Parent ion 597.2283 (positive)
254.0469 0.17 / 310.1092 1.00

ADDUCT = [2M+Na]+
FORMULA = C13H21NO4S
FRAGMENTS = 310.1092 C13H21NNaO4S+; 254.0469 C9H13NNaO4S+
RDBE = 4
GROUPS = methoxy; sulfonamide; benzene ring
SMILES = c1(OC)cc(C)c(OC)cc1S(=O)(=O)NC(C)(C)C
INSTRUMENT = Bruker timsTOF Pro 2
COLLISION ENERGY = 40 eV
CCS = 289.4
